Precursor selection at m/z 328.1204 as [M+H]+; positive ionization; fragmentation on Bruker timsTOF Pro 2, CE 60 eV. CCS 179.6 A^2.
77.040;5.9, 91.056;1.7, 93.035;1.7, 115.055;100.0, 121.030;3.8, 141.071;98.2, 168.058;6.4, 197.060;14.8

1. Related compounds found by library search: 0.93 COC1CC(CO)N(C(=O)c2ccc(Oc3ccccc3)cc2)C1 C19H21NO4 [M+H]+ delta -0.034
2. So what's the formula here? C18H17NO5
3. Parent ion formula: C18H18NO5+
4. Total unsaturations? 11
5. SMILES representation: O=C(O)C1COCCN1C(=O)c1ccc(Oc2ccccc2)cc1
6. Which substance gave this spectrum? 4-(4-phenoxybenzoyl)morpholine-3-carboxylic acid
